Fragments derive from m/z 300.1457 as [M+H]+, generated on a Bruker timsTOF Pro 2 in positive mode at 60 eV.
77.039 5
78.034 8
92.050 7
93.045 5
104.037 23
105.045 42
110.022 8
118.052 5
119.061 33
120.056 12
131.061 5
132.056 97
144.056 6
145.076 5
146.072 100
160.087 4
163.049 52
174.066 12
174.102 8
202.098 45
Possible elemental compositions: C15H17N5O2 (+0.7 ppm), C10H20F3N5S (-2.4 ppm), C12H21ClF3N3 (+2.7 ppm), C10H17F4N5O (+5.0 ppm), C9H19F2N5O4 (-7.0 ppm); 25 CHNOPSFCl formulas within 10 ppm. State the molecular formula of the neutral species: C15H17N5O2. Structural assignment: Cc1noc(CC2(O)CCCN(c3ccnc(C#N)c3)C2)n1.
